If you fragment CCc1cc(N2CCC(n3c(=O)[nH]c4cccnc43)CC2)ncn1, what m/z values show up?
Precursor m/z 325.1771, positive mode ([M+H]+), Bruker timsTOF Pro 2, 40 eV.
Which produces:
124.088 / 6 "C6H10N3+"
136.051 / 14 "C6H6N3O+"
136.088 / 100 "C7H10N3+"
162.103 / 12 "C9H12N3+"
174.067 / 12 "C9H8N3O+"
190.135 / 67 "C11H16N3+"
202.098 / 11 "C11H12N3O+"
325.177 / 29 "C17H21N6O+"
Collision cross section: 181.9
